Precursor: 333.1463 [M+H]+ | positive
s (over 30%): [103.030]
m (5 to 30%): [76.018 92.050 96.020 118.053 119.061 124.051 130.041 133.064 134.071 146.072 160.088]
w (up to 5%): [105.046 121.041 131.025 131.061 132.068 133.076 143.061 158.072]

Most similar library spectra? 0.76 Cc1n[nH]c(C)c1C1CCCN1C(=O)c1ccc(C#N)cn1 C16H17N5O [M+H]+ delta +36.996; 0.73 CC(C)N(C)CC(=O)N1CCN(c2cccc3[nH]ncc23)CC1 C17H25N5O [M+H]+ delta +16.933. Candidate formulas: C16H25ClO5 (-0.1 ppm), C18H16N6O (+1.4 ppm), C12H26FO7P (-3.0 ppm), C16H26FO2PS (+4.5 ppm); 58 CHNOPSFCl formulas within 10 ppm. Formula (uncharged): C18H16N6O. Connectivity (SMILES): N#Cc1ccc(C(=O)N2CCN(c3nc4ccccc4[nH]3)CC2)nc1. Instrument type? Bruker timsTOF Pro 2. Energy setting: 60 eV. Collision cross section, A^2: 181.9.
